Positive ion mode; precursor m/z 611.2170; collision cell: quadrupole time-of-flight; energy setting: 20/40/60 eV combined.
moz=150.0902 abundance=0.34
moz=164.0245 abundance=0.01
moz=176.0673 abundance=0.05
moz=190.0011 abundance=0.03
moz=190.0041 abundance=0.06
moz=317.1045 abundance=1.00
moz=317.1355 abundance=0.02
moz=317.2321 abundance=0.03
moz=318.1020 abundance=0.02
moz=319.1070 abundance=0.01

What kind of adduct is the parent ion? [2M+Na]+. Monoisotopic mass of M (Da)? 294.1150. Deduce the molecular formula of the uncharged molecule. C13H18N4O2S. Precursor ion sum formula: C26H36N8NaO4S2+. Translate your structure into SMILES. C1(NC(=O)Nc2nnc(C3CC3)s2)CC2CC(O)C1C2.
